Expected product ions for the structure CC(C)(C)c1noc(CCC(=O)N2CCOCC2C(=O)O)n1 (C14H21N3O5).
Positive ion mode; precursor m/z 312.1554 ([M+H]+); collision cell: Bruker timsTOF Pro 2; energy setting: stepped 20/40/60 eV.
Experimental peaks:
86.060 = 58; 130.050 = 3; 132.066 = 23; 140.070 = 2; 168.066 = 4; 181.098 = 85; 186.076 = 6; 214.071 = 52; 266.150 = 9; 294.146 = 14; 312.156 = 100
CCS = 170.7
